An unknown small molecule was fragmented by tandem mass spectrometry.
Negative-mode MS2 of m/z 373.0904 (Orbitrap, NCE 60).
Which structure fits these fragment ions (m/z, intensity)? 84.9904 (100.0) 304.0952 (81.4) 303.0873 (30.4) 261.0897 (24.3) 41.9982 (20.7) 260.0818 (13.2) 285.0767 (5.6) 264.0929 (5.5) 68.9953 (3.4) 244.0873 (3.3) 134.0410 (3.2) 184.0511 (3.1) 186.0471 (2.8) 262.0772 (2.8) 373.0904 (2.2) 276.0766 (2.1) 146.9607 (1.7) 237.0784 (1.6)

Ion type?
[M-H]-
Which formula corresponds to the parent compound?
C18H13F3N4O2
Structure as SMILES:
NC(=O)c1cccc(-c2cc(Nc3ccc(OC(F)(F)F)cc3)ncn2)c1
What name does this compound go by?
GNF-2
